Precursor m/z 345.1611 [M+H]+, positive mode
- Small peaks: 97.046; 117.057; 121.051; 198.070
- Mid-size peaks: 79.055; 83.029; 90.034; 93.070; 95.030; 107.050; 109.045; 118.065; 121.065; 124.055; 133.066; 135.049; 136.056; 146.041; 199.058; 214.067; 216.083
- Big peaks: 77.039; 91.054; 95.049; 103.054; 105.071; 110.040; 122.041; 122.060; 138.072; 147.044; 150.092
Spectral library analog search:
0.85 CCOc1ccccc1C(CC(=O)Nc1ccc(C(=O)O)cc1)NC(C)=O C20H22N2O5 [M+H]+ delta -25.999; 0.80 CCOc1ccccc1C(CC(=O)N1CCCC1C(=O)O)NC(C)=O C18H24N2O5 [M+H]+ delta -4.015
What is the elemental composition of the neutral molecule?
C19H21FN2O3
Precursor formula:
C19H22FN2O3+
Annotate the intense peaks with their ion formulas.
147.044 C9H7O2+, 138.072 C8H9FN+, 122.060 C7H8NO+, 122.041 C7H5FN+, 110.040 C6H5FN+, 103.054 C8H7+, 91.054 C7H7+, 77.039 C6H5+
Notable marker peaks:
91.054 = benzyl/tropylium, 77.039 = phenyl
Any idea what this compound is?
3-acetamido-3-(2-ethoxyphenyl)-N-(2-fluorophenyl)propanamide
Give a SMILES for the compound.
c1ccc(C(CC(=O)Nc2ccccc2F)NC(C)=O)c(OCC)c1
Instrument:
Bruker timsTOF Pro 2
Collision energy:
60 eV
CCS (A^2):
183.8
